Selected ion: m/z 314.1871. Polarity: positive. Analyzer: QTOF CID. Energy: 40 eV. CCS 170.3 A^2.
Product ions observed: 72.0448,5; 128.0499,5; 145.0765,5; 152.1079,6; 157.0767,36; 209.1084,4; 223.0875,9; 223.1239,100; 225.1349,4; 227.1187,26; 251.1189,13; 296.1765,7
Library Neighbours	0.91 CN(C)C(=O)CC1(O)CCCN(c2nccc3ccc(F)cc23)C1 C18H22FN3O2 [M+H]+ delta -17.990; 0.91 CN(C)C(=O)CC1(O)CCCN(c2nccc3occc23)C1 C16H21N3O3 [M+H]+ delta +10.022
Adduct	[M+H]+
Formula	C18H23N3O2
Groups	amide, alcohol, benzene ring, pyridine, piperidine
Smiles	CN(C)C(=O)CC1(O)CCCN(c2ccc3ccccc3n2)C1
Name	2-[3-hydroxy-1-(quinolin-2-yl)piperidin-3-yl]-N,N-dimethylacetamide
